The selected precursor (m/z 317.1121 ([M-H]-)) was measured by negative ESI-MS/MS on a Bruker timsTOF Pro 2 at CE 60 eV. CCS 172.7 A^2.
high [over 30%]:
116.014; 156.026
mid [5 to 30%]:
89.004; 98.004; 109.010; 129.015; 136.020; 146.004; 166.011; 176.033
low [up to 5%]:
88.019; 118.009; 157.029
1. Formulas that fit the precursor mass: C14H17F3N2O3 (+0.8 ppm), C9H15FN8O4 (-2.1 ppm), C11H19ClN6O3 (-4.2 ppm), C14H20F2N2O2S (-6.2 ppm), C12H25ClFO4P (+9.7 ppm); 57 CHNOPSFCl formulas within 10 ppm
2. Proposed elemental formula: C14H17F3N2O3
3. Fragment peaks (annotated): 156.026 C7H4F2NO-; 136.020 C7H3FNO-; 116.014 C7H2NO-
4. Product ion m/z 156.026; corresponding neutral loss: C7H12FNO2
5. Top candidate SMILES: CC(C)(C)C(=O)NCC(=O)Nc1cc(C(F)(F)F)ccc1O
